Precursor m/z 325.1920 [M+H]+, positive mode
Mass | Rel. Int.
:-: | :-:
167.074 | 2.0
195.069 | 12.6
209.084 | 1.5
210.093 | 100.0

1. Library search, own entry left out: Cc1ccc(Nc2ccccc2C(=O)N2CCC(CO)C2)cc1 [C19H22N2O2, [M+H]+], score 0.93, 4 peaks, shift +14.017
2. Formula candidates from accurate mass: C10H25FN8OS (-2.7 ppm), C20H24N2O2 (+2.9 ppm), C10H22F2N8O2 (+4.1 ppm), C12H29ClN6S (-4.8 ppm); 27 CHNOPSFCl formulas within 10 ppm
3. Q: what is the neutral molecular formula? C20H24N2O2
4. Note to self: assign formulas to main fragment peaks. 210.093 C14H12NO+, 195.069 C13H9NO+
5. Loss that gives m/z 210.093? C6H13NO
6. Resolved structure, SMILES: COC1CCCN(C(=O)c2ccccc2Nc2ccc(C)cc2)C1
7. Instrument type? Bruker timsTOF Pro 2
8. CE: 40 eV
9. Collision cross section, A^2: 176.2
